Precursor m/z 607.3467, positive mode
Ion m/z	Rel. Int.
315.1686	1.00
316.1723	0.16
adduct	[2M+Na]+
neutral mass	292.1787
formula	C16H24N2O3
precursor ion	C32H48N4NaO6+
fragments	315.1686 C16H24N2NaO3+
instrument	Bruker timsTOF Pro 2
collision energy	20/40/60 eV combined
ccs	245.6
